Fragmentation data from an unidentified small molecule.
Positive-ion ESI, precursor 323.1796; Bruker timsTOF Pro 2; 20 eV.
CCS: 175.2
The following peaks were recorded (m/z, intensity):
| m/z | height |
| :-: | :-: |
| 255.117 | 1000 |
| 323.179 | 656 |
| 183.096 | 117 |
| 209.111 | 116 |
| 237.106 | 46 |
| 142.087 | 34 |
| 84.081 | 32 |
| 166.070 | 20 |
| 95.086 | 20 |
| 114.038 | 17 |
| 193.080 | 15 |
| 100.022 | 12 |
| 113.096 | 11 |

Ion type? [M+H]+. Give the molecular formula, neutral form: C17H26N2O2S. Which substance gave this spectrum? 2-(cyclopentyloxy)-1-[2-(4-methyl-1,3-thiazol-2-yl)piperidin-1-yl]propan-1-one. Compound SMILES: Cc1csc(C2CCCCN2C(=O)C(C)OC2CCCC2)n1.
